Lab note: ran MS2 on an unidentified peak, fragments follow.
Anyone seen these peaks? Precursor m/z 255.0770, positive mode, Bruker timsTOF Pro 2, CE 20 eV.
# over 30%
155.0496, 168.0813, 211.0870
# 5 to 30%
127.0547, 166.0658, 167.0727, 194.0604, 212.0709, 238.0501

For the [M+H-NH3]+ case the neutral comes to 255.0770 + 16.0193 = 271.0963 Da.
Entry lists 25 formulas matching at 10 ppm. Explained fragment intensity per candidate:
C6H15ClFN7O2 +1.1 ppm, 75%
C14H13N3O3 +2.1 ppm, 100%
C8H14N7O2P +6.0 ppm, 81%
The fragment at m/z 168.0813 argues against C8H14N7O2P, since only C14H13N3O3 gives a fit, namely C12H10N+.
Given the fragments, C14H13N3O3 is the most plausible formula (+2.1 ppm; RDBE 10).
Annotated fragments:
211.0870 C13H11N2O+, loss of CO2
194.0604 C13H8NO+, loss of CH3NO2
168.0813 C12H10N+, loss of C2HNO3
166.0658 C12H8N+, loss of C2H3NO3
155.0496 C11H7O+, loss of C3H4N2O2
Substructures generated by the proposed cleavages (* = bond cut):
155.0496 *C(=O)c1ccc2ccccc2c1
Result: 2-[(naphthalen-2-yl)formamido]propanediamide | C14H13N3O3 | C(NC(=O)c1ccc2ccccc2c1)(C(N)=O)C(N)=O
